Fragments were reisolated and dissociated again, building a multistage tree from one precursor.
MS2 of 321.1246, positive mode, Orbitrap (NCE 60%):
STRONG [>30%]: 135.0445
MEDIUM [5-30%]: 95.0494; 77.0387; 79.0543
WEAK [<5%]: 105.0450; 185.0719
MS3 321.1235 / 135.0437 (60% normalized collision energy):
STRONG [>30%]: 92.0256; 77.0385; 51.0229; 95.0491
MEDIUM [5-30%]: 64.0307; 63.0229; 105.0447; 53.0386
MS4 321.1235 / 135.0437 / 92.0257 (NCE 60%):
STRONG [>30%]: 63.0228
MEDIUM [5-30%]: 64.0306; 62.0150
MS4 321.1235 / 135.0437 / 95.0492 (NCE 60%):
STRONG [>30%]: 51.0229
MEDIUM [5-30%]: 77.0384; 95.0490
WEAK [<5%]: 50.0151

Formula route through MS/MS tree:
C19H17N2O3+, minus C11H10N2O gives C8H7O2+, minus C2H3O gives C6H4O+
C19H17N2O3+, minus C11H10N2O gives C8H7O2+, minus C2O gives C6H7O+
- PRECURSOR_TYPE: [M+H]+
- Predicted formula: C19H16N2O3
- Resolved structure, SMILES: COc1ccccc1C(=O)N1CCn2c1cc1ccccc1c2=O
- Name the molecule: 1-(2-methoxybenzoyl)-2,3-dihydroimidazo[1,2-b]isoquinolin-5(1H)-one
